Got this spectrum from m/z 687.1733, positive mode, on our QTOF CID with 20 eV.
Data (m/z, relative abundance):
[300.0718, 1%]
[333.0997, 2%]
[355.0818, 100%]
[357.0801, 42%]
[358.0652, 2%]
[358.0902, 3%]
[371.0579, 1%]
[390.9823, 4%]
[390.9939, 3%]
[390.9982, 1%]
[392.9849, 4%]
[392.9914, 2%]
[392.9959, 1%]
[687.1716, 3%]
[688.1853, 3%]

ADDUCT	[2M+Na]+
NEUTRAL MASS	332.0928
FORMULA	C17H17ClN2O3
PRECURSOR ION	C34H34Cl2N4NaO6+
